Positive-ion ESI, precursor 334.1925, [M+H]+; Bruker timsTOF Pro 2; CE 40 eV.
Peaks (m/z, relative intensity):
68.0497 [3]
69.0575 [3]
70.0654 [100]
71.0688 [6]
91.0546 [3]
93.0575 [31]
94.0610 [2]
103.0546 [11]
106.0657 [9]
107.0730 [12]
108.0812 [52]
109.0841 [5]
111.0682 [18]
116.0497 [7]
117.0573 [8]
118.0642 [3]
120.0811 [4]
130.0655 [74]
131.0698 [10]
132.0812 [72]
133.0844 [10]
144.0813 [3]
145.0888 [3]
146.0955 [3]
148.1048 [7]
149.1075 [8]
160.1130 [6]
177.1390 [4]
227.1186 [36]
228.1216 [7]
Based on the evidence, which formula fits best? C21H23N3O
Q: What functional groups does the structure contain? amide; aniline nitrogen; nitrile; benzene ring; pyrrolidine
Which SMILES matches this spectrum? C(=O)(CCc1ccc(C#N)cc1)N1CCC(N(C)c2ccccc2)C1
